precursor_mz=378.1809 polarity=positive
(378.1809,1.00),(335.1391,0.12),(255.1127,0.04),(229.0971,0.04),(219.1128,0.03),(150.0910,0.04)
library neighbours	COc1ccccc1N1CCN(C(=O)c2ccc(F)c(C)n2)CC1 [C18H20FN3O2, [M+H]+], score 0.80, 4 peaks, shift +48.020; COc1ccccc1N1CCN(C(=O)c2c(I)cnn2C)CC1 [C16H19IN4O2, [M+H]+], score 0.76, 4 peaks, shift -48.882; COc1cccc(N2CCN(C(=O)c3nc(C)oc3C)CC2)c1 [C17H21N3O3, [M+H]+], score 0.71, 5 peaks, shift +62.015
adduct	[M+H]+
formula	C22H23N3O3
fragments	335.1391 C20H19N2O3+; 255.1127 C15H15N2O2+; 229.0971 C13H13N2O2+; 150.0910 C9H12NO+
smiles	COc1ccccc1N1CCN(C(=O)c2cc(-c3ccc(C)cc3)on2)CC1
instrument	Orbitrap ID-X
collision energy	NCE 20
